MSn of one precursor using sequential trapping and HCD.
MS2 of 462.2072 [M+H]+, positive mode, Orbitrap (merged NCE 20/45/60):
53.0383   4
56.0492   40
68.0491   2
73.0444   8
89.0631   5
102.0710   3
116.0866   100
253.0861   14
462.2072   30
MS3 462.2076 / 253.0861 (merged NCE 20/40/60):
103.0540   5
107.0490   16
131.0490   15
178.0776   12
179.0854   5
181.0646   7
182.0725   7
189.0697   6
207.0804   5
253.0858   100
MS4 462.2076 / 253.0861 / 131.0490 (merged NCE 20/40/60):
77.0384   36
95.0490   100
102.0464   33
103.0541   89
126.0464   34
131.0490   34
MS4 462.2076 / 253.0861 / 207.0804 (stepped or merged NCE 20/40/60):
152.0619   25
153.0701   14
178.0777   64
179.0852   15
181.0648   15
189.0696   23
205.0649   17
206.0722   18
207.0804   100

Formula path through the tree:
C28H29FNO4+, minus C12H16FNO gives C16H13O3+, minus C7H6O2 gives C9H7O+
C28H29FNO4+, minus C12H16FNO gives C16H13O3+, minus CH2O2 gives C15H11O+
From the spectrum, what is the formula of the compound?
C28H28FNO4
What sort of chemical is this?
Hydroxyflavonoids
Structure, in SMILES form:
CC1=C(c2cccc(O)c2)C(c2ccc(OCCN3CC(CF)C3)cc2)Oc2ccc(O)cc21
